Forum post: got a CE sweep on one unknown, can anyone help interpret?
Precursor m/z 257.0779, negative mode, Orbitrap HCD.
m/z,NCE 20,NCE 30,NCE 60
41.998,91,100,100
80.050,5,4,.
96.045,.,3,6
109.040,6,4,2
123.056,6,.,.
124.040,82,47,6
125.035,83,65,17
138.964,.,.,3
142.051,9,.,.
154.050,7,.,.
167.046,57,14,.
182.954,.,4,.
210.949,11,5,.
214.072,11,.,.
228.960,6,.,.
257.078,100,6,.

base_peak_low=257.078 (C10H13N2O6-); base_peak_high=41.998 (CNO-)
1. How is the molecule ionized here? [M-H]-
2. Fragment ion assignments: 214.072 C9H12NO5-; 167.046 C7H7N2O3-; 125.035 C5H5N2O2-; 124.040 C6H6NO2-; 41.998 CNO-
3. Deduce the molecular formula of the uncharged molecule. C10H14N2O6
4. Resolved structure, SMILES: Cc1cn(C2OC(CO)C(O)C2O)c(=O)[nH]c1=O
5. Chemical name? 5-Methyluridine
